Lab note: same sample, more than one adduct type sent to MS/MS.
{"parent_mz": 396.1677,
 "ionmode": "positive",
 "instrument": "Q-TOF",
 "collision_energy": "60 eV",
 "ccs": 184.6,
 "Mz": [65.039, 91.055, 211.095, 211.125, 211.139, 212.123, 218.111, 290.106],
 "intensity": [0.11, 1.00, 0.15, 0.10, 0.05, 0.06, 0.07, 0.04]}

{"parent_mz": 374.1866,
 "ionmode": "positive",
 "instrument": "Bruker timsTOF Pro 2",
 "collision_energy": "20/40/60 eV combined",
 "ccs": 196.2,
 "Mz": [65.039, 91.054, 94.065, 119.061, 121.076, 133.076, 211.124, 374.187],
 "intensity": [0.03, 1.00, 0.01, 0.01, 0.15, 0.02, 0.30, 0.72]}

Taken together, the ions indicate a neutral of 373.1785 from 396.1677 as [M+Na]+, 373.1793 from 374.1866 as [M+H]+.
formula	C23H23N3O2
fragments	from the [M+H]+ precursor, 211.124 C14H15N2+, 121.076 C7H9N2+, 91.054 C7H7+
smiles	c1ccc2c(c1)CC(C(=O)NC1CCCc3c1cnn3Cc1ccccc1)O2
